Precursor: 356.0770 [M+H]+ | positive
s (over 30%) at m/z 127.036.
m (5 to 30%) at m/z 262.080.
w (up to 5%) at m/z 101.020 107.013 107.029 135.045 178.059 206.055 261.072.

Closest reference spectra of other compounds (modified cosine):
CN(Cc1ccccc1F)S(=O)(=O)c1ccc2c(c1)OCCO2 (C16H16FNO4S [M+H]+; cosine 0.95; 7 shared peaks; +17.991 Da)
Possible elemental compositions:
C16H15F2NO4S (+2.1 ppm), C9H20Cl2FN3O6 (-4.5 ppm), C9H18ClF3N3O4P (+6.1 ppm), C10H14FN3O10 (+9.6 ppm); 112 CHNOPSFCl formulas within 10 ppm
Which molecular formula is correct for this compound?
C16H15F2NO4S
In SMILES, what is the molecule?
CN(Cc1ccc(F)c(F)c1)S(=O)(=O)c1ccc2c(c1)OCCO2
MS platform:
Bruker timsTOF Pro 2
Which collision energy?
40 eV
CCS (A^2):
175.3
